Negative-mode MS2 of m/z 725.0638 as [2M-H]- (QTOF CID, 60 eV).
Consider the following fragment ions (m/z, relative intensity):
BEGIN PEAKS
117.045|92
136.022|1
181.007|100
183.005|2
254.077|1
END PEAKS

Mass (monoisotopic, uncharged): 363.0347
Elemental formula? C15H13N3O4S2
Main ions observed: 181.007 C7H5N2O2S-, 117.045 C7H5N2-
Which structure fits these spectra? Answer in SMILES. Cc1ncc(S(=O)(=O)N2CCc3sccc3C2C(=O)O)cc1C#N
